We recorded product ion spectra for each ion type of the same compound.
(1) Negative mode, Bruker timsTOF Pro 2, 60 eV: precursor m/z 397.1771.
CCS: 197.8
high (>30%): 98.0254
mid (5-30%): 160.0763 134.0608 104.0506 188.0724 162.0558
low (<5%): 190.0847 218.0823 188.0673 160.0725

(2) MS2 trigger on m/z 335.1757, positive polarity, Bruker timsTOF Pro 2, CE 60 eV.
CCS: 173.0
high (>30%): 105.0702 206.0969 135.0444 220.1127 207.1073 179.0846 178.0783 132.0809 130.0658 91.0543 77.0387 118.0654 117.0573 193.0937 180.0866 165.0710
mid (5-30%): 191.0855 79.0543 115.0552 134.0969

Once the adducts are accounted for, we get 352.1789 from 397.1771 as [M+HCOO]-; 352.1790 from 335.1757 as [M+H-H2O]+.
So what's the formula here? C21H24N2O3. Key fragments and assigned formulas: from the [M+HCOO]- precursor, 188.0724 C11H10NO2-; 160.0763 C10H10NO-; 134.0608 C8H8NO-; 104.0506 C7H6N-; 98.0254 C4H4NO2-. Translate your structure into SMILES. CCc1ccccc1N1CC(C(=O)NCc2cccc(CO)c2)CC1=O.
